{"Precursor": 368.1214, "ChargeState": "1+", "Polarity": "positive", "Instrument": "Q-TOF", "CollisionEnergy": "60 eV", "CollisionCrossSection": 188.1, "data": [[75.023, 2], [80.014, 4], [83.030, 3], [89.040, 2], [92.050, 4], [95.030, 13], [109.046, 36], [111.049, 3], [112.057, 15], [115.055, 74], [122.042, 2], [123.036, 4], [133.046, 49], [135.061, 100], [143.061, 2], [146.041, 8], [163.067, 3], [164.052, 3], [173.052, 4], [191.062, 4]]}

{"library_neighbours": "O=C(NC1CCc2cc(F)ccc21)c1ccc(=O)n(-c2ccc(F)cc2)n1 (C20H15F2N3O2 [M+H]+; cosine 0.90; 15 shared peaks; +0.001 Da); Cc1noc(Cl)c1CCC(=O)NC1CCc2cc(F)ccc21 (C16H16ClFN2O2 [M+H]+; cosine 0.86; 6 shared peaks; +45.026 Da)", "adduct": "[M+H]+", "formula": "C20H15F2N3O2", "smiles": "O=C(NC1CCc2ccc(F)cc21)c1ccc(=O)n(-c2ccccc2F)n1", "name": "N-(6-fluoro-2,3-dihydro-1H-inden-1-yl)-1-(2-fluorophenyl)-6-oxo-1,6-dihydropyridazine-3-carboxamide"}
